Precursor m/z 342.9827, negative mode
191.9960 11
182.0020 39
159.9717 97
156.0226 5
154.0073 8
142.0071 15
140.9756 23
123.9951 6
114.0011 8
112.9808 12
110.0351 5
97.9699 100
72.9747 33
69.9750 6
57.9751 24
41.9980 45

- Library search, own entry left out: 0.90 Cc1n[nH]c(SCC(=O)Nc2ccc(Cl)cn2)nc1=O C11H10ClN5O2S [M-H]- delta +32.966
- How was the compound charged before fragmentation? [M-H]-
- Neutral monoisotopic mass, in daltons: 343.9902
- Which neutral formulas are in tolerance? C12H10Cl2N4O2S (-0.5 ppm), C15H2F6O3 (-2.4 ppm), C14H8F3O3PS (+4.6 ppm); 64 CHNOPSFCl formulas within 5 ppm
- Give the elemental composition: C12H10Cl2N4O2S
- What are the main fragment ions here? 156.0226 C7H7ClNO-; 154.0073 C5H4N3OS-; 72.9747 C2HOS-; 69.9750 C2NS-; 57.9751 CNS-; 41.9980 CNO-
- Neutral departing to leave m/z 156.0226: C5H2ClN3OS
- How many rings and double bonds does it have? 9
- Tentative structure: N(C(=O)CSc1nc(=O)c(C)n[nH]1)c1c(Cl)cccc1Cl
- MS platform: Orbitrap ID-X
- Which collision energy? 60% (normalized)
